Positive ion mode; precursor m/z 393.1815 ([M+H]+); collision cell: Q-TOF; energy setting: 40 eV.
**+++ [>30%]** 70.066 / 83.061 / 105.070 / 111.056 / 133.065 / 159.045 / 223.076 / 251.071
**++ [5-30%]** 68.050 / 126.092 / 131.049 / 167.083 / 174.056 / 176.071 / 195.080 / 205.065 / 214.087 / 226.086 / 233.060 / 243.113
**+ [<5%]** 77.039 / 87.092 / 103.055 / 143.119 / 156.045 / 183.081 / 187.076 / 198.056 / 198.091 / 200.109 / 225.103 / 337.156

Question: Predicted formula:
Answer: C23H24N2O4
Question: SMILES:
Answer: CCC(=O)N1CCC(NC(=O)c2oc3ccccc3c2COc2ccccc2)C1
Question: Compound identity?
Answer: 3-(phenoxymethyl)-N-(1-propanoylpyrrolidin-3-yl)-1-benzofuran-2-carboxamide
